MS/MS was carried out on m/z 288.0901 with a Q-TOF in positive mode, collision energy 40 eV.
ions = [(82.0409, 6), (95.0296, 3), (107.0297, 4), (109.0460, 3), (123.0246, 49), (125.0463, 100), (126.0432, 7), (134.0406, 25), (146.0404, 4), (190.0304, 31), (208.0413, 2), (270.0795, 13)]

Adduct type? [M+H]+
What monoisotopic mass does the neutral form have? 287.0819
Candidate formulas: C13H10FN5O2 (+3.4 ppm), C13H13N5OS (-4.4 ppm), C13H18FNOS2 (+5.0 ppm), C8H10F5N5O (+7.9 ppm); 35 CHNOPSFCl formulas within 10 ppm
Best-fit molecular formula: C13H10FN5O2
Identify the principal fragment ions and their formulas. 270.0795 C13H9FN5O+; 190.0304 C10H5FNO2+; 146.0404 C9H5FN+; 134.0406 C8H5FN+; 125.0463 C4H5N4O+
Unsaturation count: 11
Elucidated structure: c1(-c2ccccc2F)cc(C(=O)Nc2n[nH]c(C)n2)no1
